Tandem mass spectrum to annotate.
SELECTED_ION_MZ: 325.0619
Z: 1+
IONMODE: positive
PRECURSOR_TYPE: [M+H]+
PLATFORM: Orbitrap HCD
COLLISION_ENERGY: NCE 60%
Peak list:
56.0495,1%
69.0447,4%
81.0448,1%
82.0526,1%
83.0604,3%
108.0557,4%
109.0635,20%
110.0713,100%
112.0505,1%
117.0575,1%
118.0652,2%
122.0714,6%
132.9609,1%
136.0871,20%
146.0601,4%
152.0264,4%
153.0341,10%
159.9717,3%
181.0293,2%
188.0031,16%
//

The [M+H]+ assignment implies a neutral mass of 325.0619 - 1.0073 = 324.0546 Da.
Accurate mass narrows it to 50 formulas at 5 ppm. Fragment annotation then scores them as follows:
C14H14Cl2N4O +0.5 ppm, 100%
C9H11ClF2N6O3 -0.9 ppm, 100%
C13H14ClN4O2P +1.0 ppm, 100%
Tie-break: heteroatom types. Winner C14H14Cl2N4O (+0.5 ppm, RDBE 9); runner-up C9H11ClF2N6O3 needs more element kinds.
Given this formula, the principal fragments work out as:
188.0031 C8H8Cl2N+, loss of C6H7N3O
136.0871 C7H10N3+, loss of C7H5Cl2NO
122.0714 C6H8N3+, loss of C8H7Cl2NO
110.0713 C5H8N3+, loss of C9H7Cl2NO
109.0635 C5H7N3+, loss of C9H8Cl2NO
Bond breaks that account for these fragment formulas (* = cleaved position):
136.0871 *C(C)N1CCn2ccnc21
122.0714 *C(*)N1CCn2ccnc21
110.0713 *N1CCn2ccnc21
109.0635 *N1CCn2ccnc21
So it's CC(C(=O)Nc1cc(Cl)ccc1Cl)N1CCn2ccnc21, which fits C14H14Cl2N4O.
